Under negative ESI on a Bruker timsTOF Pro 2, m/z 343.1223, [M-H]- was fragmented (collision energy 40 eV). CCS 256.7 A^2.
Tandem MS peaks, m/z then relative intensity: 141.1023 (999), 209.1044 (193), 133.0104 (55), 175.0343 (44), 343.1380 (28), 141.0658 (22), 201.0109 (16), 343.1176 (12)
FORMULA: C17H20N4O2S
SMILES: NC(=O)CC1CCN(C(=O)Nc2nc(-c3ccccc3)cs2)CC1
